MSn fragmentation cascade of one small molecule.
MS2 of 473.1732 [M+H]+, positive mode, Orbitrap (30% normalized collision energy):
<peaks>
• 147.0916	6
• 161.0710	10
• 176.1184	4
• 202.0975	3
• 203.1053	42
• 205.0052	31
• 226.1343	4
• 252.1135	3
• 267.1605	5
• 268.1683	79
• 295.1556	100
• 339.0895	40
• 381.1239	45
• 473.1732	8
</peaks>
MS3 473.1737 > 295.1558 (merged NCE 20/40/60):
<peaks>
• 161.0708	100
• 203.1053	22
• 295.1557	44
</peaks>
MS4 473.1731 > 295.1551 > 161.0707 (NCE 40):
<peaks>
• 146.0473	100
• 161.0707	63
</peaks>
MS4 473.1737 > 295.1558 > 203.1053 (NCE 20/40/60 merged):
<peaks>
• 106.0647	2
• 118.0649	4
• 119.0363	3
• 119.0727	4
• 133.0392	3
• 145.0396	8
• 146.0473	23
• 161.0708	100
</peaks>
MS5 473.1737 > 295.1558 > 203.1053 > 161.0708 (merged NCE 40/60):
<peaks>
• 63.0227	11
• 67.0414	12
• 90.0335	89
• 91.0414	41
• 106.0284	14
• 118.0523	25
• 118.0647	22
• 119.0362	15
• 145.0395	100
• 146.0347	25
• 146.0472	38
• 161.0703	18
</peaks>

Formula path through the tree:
C27H26ClN4O2+ -(C10H7ClO)-> C17H19N4O+ -(C6H6N)-> C11H13N3O+ -(C2H4N)-> C9H9N2O+
formula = C27H25ClN4O2
class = Benzene and substituted derivatives / Anilides
name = MK2-IN-1
smiles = O=C(c1ccc(-c2ccc(Cl)cc2)o1)N(Cc1ccccn1)c1ccc(N2CCNCC2)cc1
